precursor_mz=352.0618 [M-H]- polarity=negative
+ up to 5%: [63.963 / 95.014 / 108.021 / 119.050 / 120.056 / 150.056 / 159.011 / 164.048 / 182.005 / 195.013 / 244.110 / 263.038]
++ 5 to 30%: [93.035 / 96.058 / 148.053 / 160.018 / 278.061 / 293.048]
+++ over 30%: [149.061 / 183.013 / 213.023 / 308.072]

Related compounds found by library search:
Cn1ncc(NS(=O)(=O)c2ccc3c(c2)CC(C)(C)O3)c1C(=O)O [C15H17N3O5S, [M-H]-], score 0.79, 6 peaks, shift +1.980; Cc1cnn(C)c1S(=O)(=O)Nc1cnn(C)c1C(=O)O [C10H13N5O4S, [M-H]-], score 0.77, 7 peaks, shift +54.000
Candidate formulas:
C19H12FNO5 (-2.5 ppm), C14H15N3O6S (+2.6 ppm), C9H21FNO8PS (-5.3 ppm); 118 CHNOPSFCl formulas within 10 ppm
What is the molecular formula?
C14H15N3O6S
Top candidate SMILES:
Cn1ncc(NS(=O)(=O)c2ccc3c(c2)OCCCO3)c1C(=O)O
Which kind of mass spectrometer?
Bruker timsTOF Pro 2
Energy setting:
40 eV
Collision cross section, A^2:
165.7
